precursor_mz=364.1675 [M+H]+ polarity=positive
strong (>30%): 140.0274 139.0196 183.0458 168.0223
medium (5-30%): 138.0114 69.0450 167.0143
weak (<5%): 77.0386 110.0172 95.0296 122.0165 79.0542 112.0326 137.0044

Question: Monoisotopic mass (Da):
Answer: 363.1594
Question: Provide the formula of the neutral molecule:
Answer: C18H22FN3O4
Question: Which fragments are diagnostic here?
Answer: 77.0386 = phenyl
Question: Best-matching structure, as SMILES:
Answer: O=C(NC1CC(Cn2ccnc2)CC1O)c1c(F)ccc(OC)c1OC
Question: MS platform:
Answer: Bruker timsTOF Pro 2
Question: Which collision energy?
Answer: 60 eV
Question: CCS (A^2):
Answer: 189.6
